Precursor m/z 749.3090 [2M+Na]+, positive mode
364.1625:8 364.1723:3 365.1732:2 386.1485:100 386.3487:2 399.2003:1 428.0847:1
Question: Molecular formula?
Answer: C18H22FN3O4
Question: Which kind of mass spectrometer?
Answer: Bruker timsTOF Pro 2
Question: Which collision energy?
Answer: 20 eV
Question: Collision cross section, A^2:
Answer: 249.7
